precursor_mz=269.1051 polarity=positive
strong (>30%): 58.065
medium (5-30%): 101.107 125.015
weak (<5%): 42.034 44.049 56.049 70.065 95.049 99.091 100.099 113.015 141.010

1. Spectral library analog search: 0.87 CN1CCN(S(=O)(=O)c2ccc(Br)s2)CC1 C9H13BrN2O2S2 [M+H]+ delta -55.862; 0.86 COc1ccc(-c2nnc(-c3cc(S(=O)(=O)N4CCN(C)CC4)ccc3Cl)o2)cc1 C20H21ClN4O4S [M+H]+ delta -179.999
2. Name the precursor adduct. [M+H]+
3. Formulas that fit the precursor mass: C13H17ClN2O2 (-0.1 ppm), C10H20O6S (-0.9 ppm), C8H18Cl2N6 (+3.1 ppm); 11 CHNOPSFCl formulas within 5 ppm
4. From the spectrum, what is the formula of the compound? C13H17ClN2O2
5. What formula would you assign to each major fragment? 125.015 C7H6Cl+, 101.107 C5H13N2+, 58.065 C3H8N+
6. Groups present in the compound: carboxylic acid; tertiary amine; benzene ring; piperazine; aryl chloride
7. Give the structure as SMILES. c1ccc(Cl)cc1C(C(=O)O)N1CCN(C)CC1
8. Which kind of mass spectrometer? Orbitrap ID-X
9. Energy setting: NCE 60
